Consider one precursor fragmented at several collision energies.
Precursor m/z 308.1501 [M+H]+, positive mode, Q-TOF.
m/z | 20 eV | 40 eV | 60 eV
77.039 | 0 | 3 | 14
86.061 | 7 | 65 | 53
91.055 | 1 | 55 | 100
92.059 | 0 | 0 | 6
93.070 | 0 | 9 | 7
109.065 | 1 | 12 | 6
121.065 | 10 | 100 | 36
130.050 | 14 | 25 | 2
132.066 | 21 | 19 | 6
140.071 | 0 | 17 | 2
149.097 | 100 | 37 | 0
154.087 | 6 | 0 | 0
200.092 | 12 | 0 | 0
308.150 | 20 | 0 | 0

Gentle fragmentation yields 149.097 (C10H13O+) as the main ion, while stronger fragmentation makes 91.055 (C7H7+) the main ion.
Question: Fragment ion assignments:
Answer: 200.092 C9H14NO4+, 149.097 C10H13O+, 140.071 C7H10NO2+, 132.066 C5H10NO3+, 130.050 C5H8NO3+, 121.065 C8H9O+, 109.065 C7H9O+, 91.055 C7H7+
Question: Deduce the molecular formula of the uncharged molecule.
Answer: C16H21NO5
Question: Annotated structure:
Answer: CCC(Oc1cccc(C)c1)C(=O)N1CCOC(C(=O)O)C1
